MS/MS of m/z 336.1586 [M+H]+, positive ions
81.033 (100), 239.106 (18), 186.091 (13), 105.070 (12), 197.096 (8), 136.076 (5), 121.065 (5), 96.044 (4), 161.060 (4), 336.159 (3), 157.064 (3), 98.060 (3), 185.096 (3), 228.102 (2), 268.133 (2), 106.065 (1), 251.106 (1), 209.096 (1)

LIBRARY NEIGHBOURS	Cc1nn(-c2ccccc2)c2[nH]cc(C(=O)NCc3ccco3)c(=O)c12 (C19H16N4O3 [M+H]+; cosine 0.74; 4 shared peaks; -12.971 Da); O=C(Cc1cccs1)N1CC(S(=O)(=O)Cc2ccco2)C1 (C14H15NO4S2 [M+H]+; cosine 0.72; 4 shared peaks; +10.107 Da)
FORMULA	C21H21NO3
GROUPS	amide; phenol; benzene ring; furan
SMILES	Cc1ccc(O)c(C(CC(=O)NCc2ccco2)c2ccccc2)c1
INSTRUMENT	Orbitrap ID-X
COLLISION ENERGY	20% (normalized)
